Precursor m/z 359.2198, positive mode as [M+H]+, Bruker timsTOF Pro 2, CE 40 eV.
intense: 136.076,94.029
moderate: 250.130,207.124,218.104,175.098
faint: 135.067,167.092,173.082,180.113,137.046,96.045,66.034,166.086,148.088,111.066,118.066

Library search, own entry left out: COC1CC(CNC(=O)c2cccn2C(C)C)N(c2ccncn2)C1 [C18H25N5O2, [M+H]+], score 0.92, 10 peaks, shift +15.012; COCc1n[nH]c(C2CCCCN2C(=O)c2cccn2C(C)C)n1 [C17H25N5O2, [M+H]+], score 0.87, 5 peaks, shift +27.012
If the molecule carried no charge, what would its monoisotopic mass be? 358.2117
Empirical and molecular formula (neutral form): C18H26N6O2
Major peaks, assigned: 250.130 C11H16N5O2+, 218.104 C10H12N5O+, 207.124 C10H15N4O+, 175.098 C9H11N4+, 136.076 C8H10NO+, 135.067 C6H7N4+, 94.029 C5H4NO+
Enter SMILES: Nc1cc(N2CC(OC)CC2CNC(=O)c2cccn2C(C)C)ncn1
